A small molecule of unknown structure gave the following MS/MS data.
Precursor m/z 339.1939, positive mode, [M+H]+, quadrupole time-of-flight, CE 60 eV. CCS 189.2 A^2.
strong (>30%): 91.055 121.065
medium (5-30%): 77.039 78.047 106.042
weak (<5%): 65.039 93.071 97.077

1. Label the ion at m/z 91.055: C7H7+
2. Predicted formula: C18H22N6O
3. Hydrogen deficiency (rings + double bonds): 11
4. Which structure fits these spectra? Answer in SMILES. COc1cccc(CN2CCN(c3ccc4nncn4n3)C(C)C2)c1
5. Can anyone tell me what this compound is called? 4-[(3-methoxyphenyl)methyl]-2-methyl-1-{[1,2,4]triazolo[4,3-b]pyridazin-6-yl}piperazine
